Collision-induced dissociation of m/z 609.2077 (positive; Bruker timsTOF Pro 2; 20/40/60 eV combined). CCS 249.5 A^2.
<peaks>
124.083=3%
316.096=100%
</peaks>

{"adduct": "[2M+Na]+", "formula": "C15H19NO3S", "groups": "amide, sulfone, benzene ring", "smiles": "O=C(c1ccc2c(c1)CCCC2)N1CCS(=O)(=O)CC1"}
